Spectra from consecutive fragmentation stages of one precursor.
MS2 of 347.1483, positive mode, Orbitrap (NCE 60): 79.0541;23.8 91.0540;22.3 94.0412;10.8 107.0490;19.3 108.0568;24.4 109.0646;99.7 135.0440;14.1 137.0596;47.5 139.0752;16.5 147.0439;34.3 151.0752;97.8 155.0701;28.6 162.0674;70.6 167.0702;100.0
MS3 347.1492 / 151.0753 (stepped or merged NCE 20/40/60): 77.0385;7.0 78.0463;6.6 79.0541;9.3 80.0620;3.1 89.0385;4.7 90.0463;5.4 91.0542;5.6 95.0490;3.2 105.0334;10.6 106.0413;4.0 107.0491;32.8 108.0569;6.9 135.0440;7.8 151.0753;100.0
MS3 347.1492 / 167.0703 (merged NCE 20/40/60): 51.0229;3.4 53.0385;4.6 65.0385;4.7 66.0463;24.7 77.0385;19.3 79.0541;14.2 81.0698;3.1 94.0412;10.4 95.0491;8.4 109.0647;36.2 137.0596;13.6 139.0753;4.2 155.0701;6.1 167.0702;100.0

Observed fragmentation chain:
C19H23O6+, minus C10H12O4 gives C9H11O2+
C19H23O6+, minus C10H12O3 gives C9H11O3+
1. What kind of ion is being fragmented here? [M+H]+
2. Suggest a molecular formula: C19H22O6
3. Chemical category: Phenylpropanoids and polyketides > Flavonoids > Flavans
4. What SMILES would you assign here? COc1cc(OC)c2c(c1)OC(c1ccc(OC)c(OC)c1)C(O)C2
5. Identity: Catechin tetramethylether
